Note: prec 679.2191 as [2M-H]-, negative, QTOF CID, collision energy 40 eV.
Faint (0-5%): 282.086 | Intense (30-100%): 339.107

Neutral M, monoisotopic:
340.1147
Which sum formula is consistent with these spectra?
C15H15F3N4O2
Please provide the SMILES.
CNC(=O)Cn1nc(NC(=O)c2ccc(C(F)(F)F)cc2)cc1C
